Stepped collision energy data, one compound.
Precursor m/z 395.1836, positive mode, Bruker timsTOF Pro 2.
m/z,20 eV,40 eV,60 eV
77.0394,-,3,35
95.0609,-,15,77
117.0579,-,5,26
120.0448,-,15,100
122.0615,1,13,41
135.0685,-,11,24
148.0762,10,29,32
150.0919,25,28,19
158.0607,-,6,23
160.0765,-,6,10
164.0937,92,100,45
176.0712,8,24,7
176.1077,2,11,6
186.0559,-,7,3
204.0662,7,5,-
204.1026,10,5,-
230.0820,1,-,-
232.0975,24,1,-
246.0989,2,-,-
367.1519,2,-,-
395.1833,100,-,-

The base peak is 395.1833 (C20H23N6O3+) when the collision energy is low and 120.0448 (C7H6NO+) when it is high.
Q: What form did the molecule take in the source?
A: [M+H]+
Q: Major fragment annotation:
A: 204.1026 C12H14NO2+, 176.1077 C11H14NO+, 176.0712 C10H10NO2+, 164.0937 C7H10N5+, 158.0607 C10H8NO+, 150.0919 C9H12NO+, 148.0762 C9H10NO+, 122.0615 C7H8NO+
Q: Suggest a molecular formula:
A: C20H22N6O3
Q: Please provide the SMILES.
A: CCNc1cnc(-c2noc(C3CC(=O)N(c4ccccc4OCC)C3)n2)cn1
Q: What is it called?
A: 1-(2-ethoxyphenyl)-4-{3-[5-(ethylamino)pyrazin-2-yl]-1,2,4-oxadiazol-5-yl}pyrrolidin-2-one
